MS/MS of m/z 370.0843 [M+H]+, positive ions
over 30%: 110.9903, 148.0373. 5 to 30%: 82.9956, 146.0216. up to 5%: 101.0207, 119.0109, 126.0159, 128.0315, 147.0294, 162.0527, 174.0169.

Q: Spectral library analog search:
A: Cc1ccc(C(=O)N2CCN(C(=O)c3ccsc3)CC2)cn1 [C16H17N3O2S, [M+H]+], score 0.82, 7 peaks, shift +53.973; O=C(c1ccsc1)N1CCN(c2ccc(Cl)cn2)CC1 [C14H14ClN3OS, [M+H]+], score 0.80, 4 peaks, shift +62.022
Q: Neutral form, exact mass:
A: 369.0759
Q: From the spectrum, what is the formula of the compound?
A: C16H14F3N3O2S
Q: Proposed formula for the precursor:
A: C16H15F3N3O2S+
Q: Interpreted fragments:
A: 148.0373 C6H5F3N+; 146.0216 C6H3F3N+; 110.9903 C5H3OS+
Q: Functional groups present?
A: amide, pyridine, piperazine, thiophene, trifluoromethyl
Q: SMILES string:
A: O=C(c1ccsc1)N1CCN(C(=O)c2ccncc2C(F)(F)F)CC1
Q: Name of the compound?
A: 1-(thiophene-3-carbonyl)-4-[3-(trifluoromethyl)pyridine-4-carbonyl]piperazine
Q: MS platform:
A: Bruker timsTOF Pro 2
Q: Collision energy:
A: 60 eV
Q: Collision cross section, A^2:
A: 181.1
